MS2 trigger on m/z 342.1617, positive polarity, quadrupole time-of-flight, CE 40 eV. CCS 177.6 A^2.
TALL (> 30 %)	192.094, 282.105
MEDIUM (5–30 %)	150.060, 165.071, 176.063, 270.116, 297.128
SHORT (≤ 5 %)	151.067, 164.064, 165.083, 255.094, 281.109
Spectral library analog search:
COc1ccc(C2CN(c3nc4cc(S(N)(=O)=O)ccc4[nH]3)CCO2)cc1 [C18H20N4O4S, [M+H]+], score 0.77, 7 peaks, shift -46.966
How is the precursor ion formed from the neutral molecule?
[M+H]+
Elemental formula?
C19H20FN3O2
Main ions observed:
282.105 C16H13FN3O+; 281.109 C17H14FN2O+; 192.094 C10H11FN3+; 176.063 C9H7FN3+; 150.060 C8H7FN2+
Putative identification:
6-fluoro-2-[2-(4-methoxyphenyl)morpholin-4-yl]-1-methyl-1H-1,3-benzodiazole
Proposed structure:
c1(N2CCOC(c3ccc(OC)cc3)C2)nc2ccc(F)cc2n1C
